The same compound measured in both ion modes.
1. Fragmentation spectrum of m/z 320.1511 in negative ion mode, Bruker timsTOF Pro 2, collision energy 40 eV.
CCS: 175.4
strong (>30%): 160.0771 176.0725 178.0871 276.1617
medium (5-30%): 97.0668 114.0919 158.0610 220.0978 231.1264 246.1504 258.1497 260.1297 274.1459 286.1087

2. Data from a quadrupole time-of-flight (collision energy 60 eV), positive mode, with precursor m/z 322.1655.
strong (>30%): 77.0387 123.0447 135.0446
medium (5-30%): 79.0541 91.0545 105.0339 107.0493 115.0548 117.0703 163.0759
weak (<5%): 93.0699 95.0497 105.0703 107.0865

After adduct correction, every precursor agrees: 321.1584 from 320.1511 as [M-H]-; 321.1582 from 322.1655 as [M+H]+.
From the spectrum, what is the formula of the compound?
C17H23NO5
Note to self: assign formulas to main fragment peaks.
from the [M+H]+ precursor, 135.0446 C8H7O2+; 123.0447 C7H7O2+; 105.0339 C7H5O+; 79.0541 C6H7+; 77.0387 C6H5+
Annotation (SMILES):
CC(C)(CC(=O)O)CC(=O)NCc1ccc2c(c1)OCCCO2
